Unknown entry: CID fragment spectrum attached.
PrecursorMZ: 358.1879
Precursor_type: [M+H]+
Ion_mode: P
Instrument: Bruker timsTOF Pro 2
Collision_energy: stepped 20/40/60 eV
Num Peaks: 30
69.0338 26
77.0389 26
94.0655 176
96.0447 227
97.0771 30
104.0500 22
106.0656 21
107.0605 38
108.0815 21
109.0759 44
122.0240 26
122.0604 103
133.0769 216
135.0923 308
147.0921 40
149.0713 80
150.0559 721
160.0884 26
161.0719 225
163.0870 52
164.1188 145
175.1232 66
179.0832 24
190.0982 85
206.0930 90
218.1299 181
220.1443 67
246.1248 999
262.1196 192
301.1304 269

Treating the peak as [M+H]+ leaves a neutral of 358.1879 - 1.0073 = 357.1806 Da.
Within 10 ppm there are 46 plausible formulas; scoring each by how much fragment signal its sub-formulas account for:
C18H23N5O3 +1.5 ppm, 100%
C13H24ClN9O +3.9 ppm, 100%
C12H24N9O2P +4.4 ppm, 100%
C16H22F3N5O +8.3 ppm, 83%
Result: C18H23N5O3 (+1.5 ppm, RDBE 10). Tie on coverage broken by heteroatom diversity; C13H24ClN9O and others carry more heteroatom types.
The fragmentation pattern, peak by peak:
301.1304 C15H17N4O3+, loss of C3H7N
246.1248 C13H16N3O2+, loss of C5H8N2O
150.0559 C8H8NO2+, loss of C10H16N4O
135.0923 C8H11N2+, loss of C10H13N3O3
96.0447 C5H6NO+, loss of C13H18N4O2
Substructure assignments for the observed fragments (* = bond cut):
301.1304 *C(=O)CC(C(=O)NCc1ncoc1C)C(*)c1cnn(C)c1C
246.1248 *C(=O)C1CC(=O)N(C2CC2)C1c1cnn(C)c1C
150.0559 *C(=O)C1CC(=O)N(C2CC2)C1*
96.0447 *Cc1ncoc1C
Structure: Cc1ocnc1CNC(=O)C1CC(=O)N(C2CC2)C1c1cnn(C)c1C (C18H23N5O3).
